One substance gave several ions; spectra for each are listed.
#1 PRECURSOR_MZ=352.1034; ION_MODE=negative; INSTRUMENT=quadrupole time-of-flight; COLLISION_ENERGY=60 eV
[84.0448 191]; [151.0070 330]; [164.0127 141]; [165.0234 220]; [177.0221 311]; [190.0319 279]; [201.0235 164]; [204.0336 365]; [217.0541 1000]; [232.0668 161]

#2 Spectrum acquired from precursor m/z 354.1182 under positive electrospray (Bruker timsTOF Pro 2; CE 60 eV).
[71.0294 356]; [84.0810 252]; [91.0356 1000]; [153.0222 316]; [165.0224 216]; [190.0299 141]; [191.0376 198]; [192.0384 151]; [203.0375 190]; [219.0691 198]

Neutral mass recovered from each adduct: 353.1107 from 352.1034 as [M-H]-, 353.1109 from 354.1182 as [M+H]+.
1. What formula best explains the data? C17H18ClF2N3O
2. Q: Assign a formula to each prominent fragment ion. from the [M+H]+ precursor, 203.0375 C11H8ClN2+; 191.0376 C10H8ClN2+; 91.0356 C4H5F2+; 84.0810 C5H10N+; 71.0294 C4H4F+
3. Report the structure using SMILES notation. CC1(C(=O)N2CCCCC2c2nc3cc(Cl)ccc3[nH]2)CC1(F)F
